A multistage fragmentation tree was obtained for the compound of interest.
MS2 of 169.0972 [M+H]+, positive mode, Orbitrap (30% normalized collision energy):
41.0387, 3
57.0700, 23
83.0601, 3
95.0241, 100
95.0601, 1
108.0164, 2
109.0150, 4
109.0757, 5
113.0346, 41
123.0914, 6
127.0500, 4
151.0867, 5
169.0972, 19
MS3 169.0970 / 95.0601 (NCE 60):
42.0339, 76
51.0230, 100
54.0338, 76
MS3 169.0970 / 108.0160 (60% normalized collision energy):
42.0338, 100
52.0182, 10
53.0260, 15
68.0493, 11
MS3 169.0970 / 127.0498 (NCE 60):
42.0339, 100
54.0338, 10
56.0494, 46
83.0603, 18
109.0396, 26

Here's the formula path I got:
C8H13N2O2+, minus C3H6O2 gives C5H7N2+
C8H13N2O2+, minus C3H6 gives C5H7N2O2+
1. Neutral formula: C8H12N2O2
2. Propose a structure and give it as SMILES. CCC(C)n1ccc(C(=O)O)n1
